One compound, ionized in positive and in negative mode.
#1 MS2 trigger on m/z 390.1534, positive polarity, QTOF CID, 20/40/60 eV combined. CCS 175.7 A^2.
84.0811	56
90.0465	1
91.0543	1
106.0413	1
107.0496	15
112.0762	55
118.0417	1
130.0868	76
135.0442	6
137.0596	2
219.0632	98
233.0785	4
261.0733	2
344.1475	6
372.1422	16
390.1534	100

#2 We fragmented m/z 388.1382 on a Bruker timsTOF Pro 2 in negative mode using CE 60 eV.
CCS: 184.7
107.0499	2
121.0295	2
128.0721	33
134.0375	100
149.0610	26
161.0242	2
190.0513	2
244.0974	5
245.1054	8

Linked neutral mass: 389.1461 from 390.1534 as [M+H]+, 389.1455 from 388.1382 as [M-H]-
{"formula": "C18H22F3NO5", "fragments": "from the [M-H]- precursor, 245.1054 C14H15NO3-, 244.0974 C14H14NO3-, 149.0610 C9H9O2-, 134.0375 C8H6O2-, 128.0721 C6H10NO2-", "smiles": "N1(C(=O)CCc2ccc(OCC(F)(F)F)c(OC)c2)CCCC(C(=O)O)C1"}
